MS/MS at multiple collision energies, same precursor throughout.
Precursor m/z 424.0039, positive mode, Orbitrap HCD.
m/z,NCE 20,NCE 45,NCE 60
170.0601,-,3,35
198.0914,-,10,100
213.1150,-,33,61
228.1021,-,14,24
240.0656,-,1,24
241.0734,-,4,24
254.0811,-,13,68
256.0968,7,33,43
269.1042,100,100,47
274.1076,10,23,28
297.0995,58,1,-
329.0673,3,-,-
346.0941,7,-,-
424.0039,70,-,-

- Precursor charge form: [M+H]+
- What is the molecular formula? C17H14INO4
- Which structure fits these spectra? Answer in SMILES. c1(I)c(O)c2c(=O)n(-c3ccccc3)c(C(C)C)cc2oc1=O
